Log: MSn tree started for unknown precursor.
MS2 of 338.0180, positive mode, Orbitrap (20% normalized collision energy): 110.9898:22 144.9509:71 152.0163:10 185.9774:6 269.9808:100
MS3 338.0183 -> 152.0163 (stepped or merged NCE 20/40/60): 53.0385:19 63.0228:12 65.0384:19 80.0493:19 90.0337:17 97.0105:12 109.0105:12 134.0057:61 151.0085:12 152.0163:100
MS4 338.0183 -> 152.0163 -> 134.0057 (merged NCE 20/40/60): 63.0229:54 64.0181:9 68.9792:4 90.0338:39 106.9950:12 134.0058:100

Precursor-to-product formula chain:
C14H13ClN3OS2+ -(C7H7ClN2S)-> C7H6NOS+ -(H2O)-> C7H4NS+
1. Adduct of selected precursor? [M+H]+
2. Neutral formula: C14H12ClN3OS2
3. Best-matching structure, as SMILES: O=C(NCC(c1cccs1)n1cccn1)c1ccc(Cl)s1
